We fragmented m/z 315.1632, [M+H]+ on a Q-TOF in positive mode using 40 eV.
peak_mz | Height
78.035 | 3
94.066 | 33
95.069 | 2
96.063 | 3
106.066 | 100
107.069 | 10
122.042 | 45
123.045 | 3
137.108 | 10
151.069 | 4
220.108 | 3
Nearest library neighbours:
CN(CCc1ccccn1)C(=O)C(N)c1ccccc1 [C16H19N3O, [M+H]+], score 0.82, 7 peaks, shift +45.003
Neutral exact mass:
314.1554
MolecularFormula:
C14H20F2N4O2
Best-matching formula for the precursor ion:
C14H21F2N4O2+
Key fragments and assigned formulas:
151.069 C5H9F2N2O+, 122.042 C4H6F2NO+, 106.066 C4H9FNO+
Which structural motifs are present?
amide, urea, pyridine
Best-matching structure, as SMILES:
CN(CCc1ccccn1)C(=O)CNC(=O)N(C)CC(F)F
